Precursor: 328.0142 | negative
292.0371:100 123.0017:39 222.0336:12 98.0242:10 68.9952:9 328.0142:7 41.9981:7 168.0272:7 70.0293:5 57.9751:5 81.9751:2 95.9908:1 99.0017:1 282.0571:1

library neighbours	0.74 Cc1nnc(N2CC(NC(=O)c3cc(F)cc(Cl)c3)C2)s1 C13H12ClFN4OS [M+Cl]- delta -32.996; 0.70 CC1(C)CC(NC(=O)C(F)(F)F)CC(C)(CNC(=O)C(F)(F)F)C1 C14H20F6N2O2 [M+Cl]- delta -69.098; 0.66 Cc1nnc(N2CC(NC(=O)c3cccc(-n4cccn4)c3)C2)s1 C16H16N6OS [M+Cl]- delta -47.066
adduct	[M+Cl]-
candidate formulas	C10H10F3N3O2S (+0.7 ppm), C9H12ClF4NO3 (+2.1 ppm), C7H11F4N3O3S (-3.2 ppm), C9H9F2N3O6 (-3.9 ppm), C8H15F3NO3PS (-4.9 ppm); 26 CHNOPSFCl formulas within 5 ppm
formula	C10H10F3N3O2S
fragments	292.0371 C10H9F3N3O2S-, 222.0336 C9H8N3O2S-, 98.0242 C4H4NO2-, 68.9952 CF3-, 41.9981 CNO-
diagnostic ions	41.9981 = cyanate
smiles	CC(O)(CNC(=O)c1csc2cncn12)C(F)(F)F
instrument	Orbitrap ID-X
collision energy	stepped or merged NCE 15/20/60
